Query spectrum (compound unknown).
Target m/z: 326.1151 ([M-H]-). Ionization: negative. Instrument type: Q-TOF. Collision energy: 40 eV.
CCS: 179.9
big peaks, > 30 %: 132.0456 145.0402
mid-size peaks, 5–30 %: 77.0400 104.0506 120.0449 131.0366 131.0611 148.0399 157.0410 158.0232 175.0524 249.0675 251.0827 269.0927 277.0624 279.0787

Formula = C17H17N3O4
Smiles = NC(=O)CNc1ccccc1C(=O)NCc1ccc2c(c1)OCO2
Name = N-[(1,3-dioxaindan-5-yl)methyl]-2-[(carbamoylmethyl)amino]benzamide
